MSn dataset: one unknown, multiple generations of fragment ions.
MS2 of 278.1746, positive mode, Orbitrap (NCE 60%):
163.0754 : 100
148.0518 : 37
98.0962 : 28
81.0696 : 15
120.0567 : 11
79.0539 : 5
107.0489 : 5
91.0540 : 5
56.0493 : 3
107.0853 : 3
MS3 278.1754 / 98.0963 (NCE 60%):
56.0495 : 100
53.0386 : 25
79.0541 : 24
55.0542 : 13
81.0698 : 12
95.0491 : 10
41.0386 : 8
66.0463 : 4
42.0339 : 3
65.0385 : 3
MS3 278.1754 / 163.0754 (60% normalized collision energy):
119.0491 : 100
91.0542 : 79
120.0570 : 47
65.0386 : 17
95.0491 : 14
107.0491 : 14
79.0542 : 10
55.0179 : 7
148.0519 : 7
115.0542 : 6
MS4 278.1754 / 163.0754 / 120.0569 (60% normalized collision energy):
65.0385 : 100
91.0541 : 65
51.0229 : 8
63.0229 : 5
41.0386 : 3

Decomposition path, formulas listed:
C16H24NO3+, minus C10H12O3 gives C6H12N+
C16H24NO3+, minus C6H13NO gives C10H11O2+, minus C2H3O gives C8H8O+
Which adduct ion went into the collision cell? [M+H]+. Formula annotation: C16H23NO3. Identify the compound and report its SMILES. c1cc(C(=O)NC2CCCCC2O)c(O)cc1C(C)C.
